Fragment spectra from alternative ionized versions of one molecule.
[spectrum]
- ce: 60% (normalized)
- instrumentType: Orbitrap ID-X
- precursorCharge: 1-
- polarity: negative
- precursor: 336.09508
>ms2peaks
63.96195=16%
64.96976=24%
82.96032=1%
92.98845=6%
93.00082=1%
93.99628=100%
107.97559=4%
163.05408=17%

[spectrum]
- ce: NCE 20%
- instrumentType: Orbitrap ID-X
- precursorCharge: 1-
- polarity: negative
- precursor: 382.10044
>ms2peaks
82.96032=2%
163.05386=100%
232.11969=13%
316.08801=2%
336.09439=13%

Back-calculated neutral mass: 337.1024 from 336.09508 as [M-H]-, 337.1022 from 382.10044 as [M+HCOO]-.
Formula: C11H17F2N5O3S
Fragments: from the [M+HCOO]- precursor, 336.09439 C11H16F2N5O3S-, 163.05386 C5H11N2O2S-
Smiles: CNS(=O)(=O)C1CCN(C(=O)Nc2cnn(C)c2C(F)F)C1
